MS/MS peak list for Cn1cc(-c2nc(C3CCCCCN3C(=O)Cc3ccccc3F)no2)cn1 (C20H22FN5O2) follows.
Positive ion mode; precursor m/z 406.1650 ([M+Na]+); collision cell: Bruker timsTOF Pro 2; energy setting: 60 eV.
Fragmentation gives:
mz,Int.
216.031,2
124.077,6
109.066,3
109.046,13
98.097,100
96.081,9
82.063,2
81.070,4
66.034,3
Collision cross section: 198.7
